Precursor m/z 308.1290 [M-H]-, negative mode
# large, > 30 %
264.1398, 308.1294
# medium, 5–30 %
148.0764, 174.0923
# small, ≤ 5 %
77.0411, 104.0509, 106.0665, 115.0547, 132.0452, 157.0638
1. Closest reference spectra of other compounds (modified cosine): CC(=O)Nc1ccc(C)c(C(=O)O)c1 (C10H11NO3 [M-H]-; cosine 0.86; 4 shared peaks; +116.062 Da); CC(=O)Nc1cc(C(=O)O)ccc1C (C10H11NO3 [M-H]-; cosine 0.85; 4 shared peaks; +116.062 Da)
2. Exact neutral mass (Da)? 309.1365
3. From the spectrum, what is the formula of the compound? C19H19NO3
4. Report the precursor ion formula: C19H18NO3-
5. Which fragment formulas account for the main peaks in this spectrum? 264.1398 C18H18NO-; 174.0923 C11H12NO-; 148.0764 C9H10NO-
6. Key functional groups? carboxylic acid; amide; benzene ring
7. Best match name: 3-{[2-(2,3-dihydro-1H-inden-1-yl)acetamido]methyl}benzoic acid
8. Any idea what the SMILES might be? O=C(CC1CCc2ccccc21)NCc1cccc(C(=O)O)c1
9. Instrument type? Bruker timsTOF Pro 2
10. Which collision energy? 20/40/60 eV combined
11. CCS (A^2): 175.3
